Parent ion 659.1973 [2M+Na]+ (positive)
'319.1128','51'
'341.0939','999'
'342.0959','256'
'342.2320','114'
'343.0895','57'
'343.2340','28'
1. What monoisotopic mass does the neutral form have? 318.1038
2. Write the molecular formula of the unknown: C16H18N2O3S
3. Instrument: Bruker timsTOF Pro 2
4. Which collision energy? 20 eV
5. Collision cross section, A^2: 244.1
